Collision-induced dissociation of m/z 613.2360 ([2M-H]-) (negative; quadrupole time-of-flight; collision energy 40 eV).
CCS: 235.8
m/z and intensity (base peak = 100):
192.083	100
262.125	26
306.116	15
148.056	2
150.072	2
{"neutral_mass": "307.1220", "formula": "C16H18FNO4", "fragments": "262.125 C15H17FNO2-, 192.083 C11H11FNO-", "smiles": "O=C(O)c1cc2c(cc1F)CCN(C(=O)CC1(O)CCC1)C2"}
